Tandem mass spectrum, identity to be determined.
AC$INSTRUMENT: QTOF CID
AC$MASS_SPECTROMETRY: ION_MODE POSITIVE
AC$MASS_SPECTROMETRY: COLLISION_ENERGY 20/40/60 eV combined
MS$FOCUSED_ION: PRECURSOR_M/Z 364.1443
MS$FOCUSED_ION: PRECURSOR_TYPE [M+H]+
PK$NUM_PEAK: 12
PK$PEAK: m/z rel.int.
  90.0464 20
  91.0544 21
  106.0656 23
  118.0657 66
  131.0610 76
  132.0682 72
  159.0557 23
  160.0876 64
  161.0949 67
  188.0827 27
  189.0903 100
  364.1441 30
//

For [M+H]+ the neutral molecule weighs 364.1443 - 1.0073 = 363.1370.
Formula: C16H21N5O3S, +1.4 ppm, RDBE 9 (one of 84 candidates at 10 ppm).
Which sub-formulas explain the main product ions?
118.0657 C8H8N+, loss of C8H14N4O3S
106.0656 C7H8N+, loss of C9H14N4O3S
91.0544 C7H7+, loss of C9H15N5O3S; benzyl/tropylium
90.0464 C7H6+, loss of C9H16N5O3S
Candidate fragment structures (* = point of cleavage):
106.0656 *Cc1cccc(N*)c1
91.0544 *Cc1cccc(*)c1
90.0464 *Cc1cccc(*)c1
Confirmed: O=C(Cn1cnnn1)Nc1cccc(CS(=O)(=O)C2CCCCC2)c1 (C16H21N5O3S).
